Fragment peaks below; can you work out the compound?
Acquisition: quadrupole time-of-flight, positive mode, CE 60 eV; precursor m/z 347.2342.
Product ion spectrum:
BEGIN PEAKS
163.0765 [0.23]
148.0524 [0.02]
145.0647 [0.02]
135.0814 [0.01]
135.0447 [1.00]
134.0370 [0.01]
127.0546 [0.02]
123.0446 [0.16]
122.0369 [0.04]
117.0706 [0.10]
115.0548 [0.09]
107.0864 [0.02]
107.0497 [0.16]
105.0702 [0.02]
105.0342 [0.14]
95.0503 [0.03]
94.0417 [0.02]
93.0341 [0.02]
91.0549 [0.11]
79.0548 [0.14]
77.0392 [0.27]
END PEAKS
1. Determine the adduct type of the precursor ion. [M+H]+
2. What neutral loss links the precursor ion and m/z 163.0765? C10H20N2O
3. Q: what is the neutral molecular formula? C20H30N2O3
4. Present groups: amide, secondary amine, benzene ring, piperidine
5. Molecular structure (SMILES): CC(C)C(=O)N1CCC(NCc2cccc3c2OCCCO3)C(C)C1
